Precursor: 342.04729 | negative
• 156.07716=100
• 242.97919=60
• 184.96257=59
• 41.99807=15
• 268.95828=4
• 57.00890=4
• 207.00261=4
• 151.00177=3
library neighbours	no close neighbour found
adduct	[M-H]-
formula	C14H15ClFN3O2S
fragments	184.96257 C8H3ClFS-; 156.07716 C6H10N3O2-; 57.00890 CHN2O-; 41.99807 CNO-
smiles	CCCCNC(=O)NNC(=O)c1sc2cc(F)ccc2c1Cl
instrument	Orbitrap ID-X
collision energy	NCE 30%
